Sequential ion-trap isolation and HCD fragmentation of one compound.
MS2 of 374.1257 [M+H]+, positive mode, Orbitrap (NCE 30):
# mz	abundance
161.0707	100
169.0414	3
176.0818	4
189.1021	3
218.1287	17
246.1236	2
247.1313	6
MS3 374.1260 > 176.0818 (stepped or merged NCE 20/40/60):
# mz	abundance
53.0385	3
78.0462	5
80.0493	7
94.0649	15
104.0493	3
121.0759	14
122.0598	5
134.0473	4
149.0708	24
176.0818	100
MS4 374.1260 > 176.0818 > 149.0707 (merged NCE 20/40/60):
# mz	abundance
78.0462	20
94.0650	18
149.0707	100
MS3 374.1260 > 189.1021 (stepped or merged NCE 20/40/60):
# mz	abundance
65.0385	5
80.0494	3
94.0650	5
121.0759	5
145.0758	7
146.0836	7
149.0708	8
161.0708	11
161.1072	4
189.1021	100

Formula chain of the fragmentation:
C19H21ClN3O3+ -(C10H11ClO2)-> C9H10N3O+ -(CHN)-> C8H9N2O+
1. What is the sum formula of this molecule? C19H20ClN3O3
2. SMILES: Cn1nc(CNC(=O)C(C)(C)Oc2ccc(Cl)cc2)cc1-c1ccco1
